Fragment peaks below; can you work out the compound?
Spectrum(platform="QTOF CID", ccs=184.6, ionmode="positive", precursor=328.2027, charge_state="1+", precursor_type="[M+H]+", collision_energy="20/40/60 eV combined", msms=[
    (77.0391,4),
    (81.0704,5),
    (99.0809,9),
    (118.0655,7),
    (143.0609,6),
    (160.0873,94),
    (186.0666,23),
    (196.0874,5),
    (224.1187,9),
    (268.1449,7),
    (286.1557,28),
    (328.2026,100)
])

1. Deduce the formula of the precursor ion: C19H26N3O2+
2. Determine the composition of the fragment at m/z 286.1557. C16H20N3O2+
3. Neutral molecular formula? C19H25N3O2
4. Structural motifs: amide, benzene ring, pyrazole
5. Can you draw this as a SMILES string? CC1OCCCC1C(=O)Nc1cc(-c2ccccc2)nn1C(C)C
